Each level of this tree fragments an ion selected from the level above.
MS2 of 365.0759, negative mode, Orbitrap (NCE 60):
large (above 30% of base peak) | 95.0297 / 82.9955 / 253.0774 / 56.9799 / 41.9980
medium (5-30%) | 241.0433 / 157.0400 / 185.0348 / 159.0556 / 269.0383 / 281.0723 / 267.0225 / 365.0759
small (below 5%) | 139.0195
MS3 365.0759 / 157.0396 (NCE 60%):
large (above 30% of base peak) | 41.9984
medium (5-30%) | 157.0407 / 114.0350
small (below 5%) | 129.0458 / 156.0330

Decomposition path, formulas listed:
C20H14FN2O2S-, minus C11H9FOS gives C9H5N2O-
Question: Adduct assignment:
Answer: [M-H]-
Question: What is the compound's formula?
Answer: C20H15FN2O2S
Question: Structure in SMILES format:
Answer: O=C(Nc1ccc2c(c1)N(C(=O)c1cccs1)CC2)c1ccc(F)cc1
